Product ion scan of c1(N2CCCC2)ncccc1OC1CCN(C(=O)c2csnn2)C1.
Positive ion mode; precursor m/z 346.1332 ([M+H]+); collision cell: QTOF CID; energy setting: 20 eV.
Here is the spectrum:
Tall [>30%] at m/z 154.033 / 165.103 [C9H13N2O+] / 346.134 [C16H20N5O2S+].
Medium [5-30%] at m/z 126.037 / 163.087 [C9H11N2O+] / 258.160 / 318.128.
Short [<5%] at m/z 94.065 [C6H8N+] / 232.145 [C13H18N3O+] / 320.126.
CCS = 171.1
